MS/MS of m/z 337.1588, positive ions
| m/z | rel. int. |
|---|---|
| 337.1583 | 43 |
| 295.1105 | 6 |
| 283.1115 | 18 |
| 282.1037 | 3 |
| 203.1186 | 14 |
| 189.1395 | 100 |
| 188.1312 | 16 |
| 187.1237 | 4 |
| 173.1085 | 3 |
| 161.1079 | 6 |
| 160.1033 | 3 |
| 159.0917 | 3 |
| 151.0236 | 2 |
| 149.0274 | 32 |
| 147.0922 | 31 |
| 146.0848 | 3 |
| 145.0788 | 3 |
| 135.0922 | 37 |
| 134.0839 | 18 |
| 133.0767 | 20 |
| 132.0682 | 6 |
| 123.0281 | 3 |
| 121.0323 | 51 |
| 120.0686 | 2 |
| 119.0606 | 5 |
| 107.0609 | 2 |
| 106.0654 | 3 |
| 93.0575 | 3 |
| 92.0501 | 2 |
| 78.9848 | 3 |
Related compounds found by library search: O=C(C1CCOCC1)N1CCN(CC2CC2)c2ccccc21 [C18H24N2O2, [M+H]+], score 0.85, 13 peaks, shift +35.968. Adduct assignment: [M+H]+. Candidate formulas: C17H24N2O3S (+2.3 ppm), C13H23F2N4O2P (-3.4 ppm), C10H21FN8O2S (+6.8 ppm), C12H22F2N6OS (-8.5 ppm), C14H20N6O4 (-9.2 ppm); 51 CHNOPSFCl formulas within 10 ppm. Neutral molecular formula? C17H24N2O3S. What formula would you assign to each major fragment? 189.1395 C12H17N2+, 135.0922 C8H11N2+, 121.0323 C4H9O2S+. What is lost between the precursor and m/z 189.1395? C5H8O3S. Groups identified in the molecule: amide, sulfone, aniline nitrogen, benzene ring. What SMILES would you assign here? CS(=O)(=O)CCCC(=O)N1CCN(CC2CC2)c2ccccc21. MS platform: Bruker timsTOF Pro 2. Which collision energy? 20/40/60 eV combined. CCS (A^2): 172.2.
